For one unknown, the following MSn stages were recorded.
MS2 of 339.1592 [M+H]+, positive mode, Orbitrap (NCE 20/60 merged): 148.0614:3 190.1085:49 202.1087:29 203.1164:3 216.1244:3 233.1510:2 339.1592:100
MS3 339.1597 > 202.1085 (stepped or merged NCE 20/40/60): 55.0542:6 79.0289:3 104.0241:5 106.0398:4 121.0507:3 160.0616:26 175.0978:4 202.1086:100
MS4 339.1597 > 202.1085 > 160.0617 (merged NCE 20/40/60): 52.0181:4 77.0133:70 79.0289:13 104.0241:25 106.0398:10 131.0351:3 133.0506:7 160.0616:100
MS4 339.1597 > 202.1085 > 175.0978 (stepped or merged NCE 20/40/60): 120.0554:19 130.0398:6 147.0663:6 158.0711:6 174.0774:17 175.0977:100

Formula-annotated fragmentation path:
C14H23N6O2S+ -(C4H11NO2S)-> C10H12N5+ -(C3H6)-> C7H6N5+
C14H23N6O2S+ -(C4H11NO2S)-> C10H12N5+ -(CHN)-> C9H11N4+
Formula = C14H22N6O2S
Smiles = CCCS(=O)(=O)NCCn1ncc2c(N3CCCC3)ncnc21
